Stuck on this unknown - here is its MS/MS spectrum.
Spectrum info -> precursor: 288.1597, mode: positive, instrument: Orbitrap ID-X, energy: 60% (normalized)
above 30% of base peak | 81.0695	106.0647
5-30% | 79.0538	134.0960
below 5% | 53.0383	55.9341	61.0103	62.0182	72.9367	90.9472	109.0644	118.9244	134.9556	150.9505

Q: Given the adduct [M+H]+, what is the neutral mass? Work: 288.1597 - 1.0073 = 287.1524 Da.
Formula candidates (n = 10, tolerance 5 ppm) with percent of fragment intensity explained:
C17H21NO3 +1.0 ppm, 93%
C10H21N7OS -1.4 ppm, 95%
C15H23F2NS +1.7 ppm, 94%
C14H22FNO4 -3.0 ppm, 93%
Tied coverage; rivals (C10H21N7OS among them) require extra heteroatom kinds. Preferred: C17H21NO3, +1.0 ppm, RDBE 8.
Subformula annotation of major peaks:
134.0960 C9H12N+, loss of C8H10O3
106.0647 C7H8N+, loss of C10H14O3
81.0695 C6H9+, loss of C11H13NO3
79.0538 C6H7+, loss of C11H15NO3
Annotation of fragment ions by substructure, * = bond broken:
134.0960 *N1CCCc2ccccc21
81.0695 *C1CCC(*)CC1
In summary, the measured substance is C1CC(C(=O)O)CCC1C(=O)N1CCCc2ccccc21, of composition C17H21NO3.
